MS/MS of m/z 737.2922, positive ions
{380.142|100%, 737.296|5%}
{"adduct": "[2M+Na]+", "formula": "C19H23N3O2S", "instrument": "Bruker timsTOF Pro 2", "collision_energy": "20 eV", "ccs": "263.2"}
